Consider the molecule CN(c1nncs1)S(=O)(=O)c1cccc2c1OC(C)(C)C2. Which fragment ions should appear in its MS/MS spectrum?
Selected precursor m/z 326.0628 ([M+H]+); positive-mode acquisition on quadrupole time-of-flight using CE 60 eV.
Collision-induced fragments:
High, 30-100%: 91.0546 / 131.0498. Mid, 5-30%: 77.0389 / 103.0546 / 104.0619 / 107.0496 / 115.0549 / 116.0285 / 117.0703 / 119.0858 / 132.0574 / 145.0651.
